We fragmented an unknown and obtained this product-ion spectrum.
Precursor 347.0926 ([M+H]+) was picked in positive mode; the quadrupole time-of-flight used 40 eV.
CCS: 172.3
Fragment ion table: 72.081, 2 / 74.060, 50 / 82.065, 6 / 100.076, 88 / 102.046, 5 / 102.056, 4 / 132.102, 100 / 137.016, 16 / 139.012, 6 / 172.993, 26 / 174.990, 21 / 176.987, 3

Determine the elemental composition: C15H20Cl2N2O3
What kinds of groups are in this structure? methoxy; urea; benzene ring; morpholine; aryl chloride
Propose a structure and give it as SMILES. COCC1CN(C(=O)NC(C)c2cccc(Cl)c2Cl)CCO1
